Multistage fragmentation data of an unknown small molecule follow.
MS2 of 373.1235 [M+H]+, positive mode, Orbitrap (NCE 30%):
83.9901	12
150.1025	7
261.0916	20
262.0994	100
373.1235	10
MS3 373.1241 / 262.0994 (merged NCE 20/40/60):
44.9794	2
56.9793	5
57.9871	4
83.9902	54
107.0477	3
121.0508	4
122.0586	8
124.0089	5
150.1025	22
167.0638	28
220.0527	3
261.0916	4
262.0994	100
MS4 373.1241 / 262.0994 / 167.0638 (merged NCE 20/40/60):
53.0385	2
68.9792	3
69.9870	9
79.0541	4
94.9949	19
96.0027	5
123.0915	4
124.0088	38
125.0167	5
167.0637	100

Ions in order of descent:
C17H18FN6OS+, minus C6H4FO gives C11H14N6S+
{"formula": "C17H17FN6OS", "smiles": "c1cc(OCc2nnc3sc(-c4cc(CC(C)C)[nH]n4)nn23)ccc1F", "name": "4-fluorophenyl [6-(3-isobutyl-1H-pyrazol-5-yl)[1,2,4]triazolo[3,4-b][1,3,4]thiadiazol-3-yl]methyl ether"}
